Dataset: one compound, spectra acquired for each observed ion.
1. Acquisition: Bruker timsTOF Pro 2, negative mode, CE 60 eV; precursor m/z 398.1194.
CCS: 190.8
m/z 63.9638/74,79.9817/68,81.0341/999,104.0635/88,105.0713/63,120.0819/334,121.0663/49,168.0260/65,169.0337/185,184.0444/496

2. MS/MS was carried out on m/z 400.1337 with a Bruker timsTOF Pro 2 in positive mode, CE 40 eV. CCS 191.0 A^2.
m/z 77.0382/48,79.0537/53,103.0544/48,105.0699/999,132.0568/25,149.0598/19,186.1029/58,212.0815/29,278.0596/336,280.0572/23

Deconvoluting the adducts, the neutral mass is 399.1267 from 398.1194 as [M-H]-, 399.1264 from 400.1337 as [M+H]+.
Best-fit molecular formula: C20H21N3O4S. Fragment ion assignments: from the [M+H]+ precursor, 278.0596 C12H12N3O3S+; 186.1029 C11H12N3+; 105.0699 C8H9+; 79.0537 C6H7+; 77.0382 C6H5+. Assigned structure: Cc1cc(S(=O)(=O)Nc2ccn(C(C)c3ccccc3)n2)cc(C(=O)O)c1C.
